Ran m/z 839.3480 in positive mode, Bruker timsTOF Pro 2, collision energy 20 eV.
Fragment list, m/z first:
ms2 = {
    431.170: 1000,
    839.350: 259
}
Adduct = [2M+Na]+
Formula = C22H24N4O4
